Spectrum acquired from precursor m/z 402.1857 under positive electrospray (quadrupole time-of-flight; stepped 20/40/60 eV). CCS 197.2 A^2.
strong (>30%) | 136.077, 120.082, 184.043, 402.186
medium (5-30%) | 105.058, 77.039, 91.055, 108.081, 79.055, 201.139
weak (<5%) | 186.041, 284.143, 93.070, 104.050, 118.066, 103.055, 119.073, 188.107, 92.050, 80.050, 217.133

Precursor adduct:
[M+H]+
Formula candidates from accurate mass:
C15H33Cl2N5OS (+0.3 ppm), C21H27N3O3S (+2.8 ppm), C14H30ClFN5O3P (+6.3 ppm); 98 CHNOPSFCl formulas within 10 ppm
Neutral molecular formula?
C21H27N3O3S
Assign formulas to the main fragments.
184.043 C8H10NO2S+; 136.077 C8H10NO+; 120.082 C8H10N+; 105.058 C7H7N+; 77.039 C6H5+
Substructure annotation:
amide, aniline nitrogen, sulfonamide, benzene ring, pyrrolidine
Structural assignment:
CN(C)c1ccc(S(=O)(=O)NCC2CCN(C(=O)Cc3ccccc3)C2)cc1
Name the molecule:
4-(dimethylamino)-N-{[1-(2-phenylacetyl)pyrrolidin-3-yl]methyl}benzene-1-sulfonamide
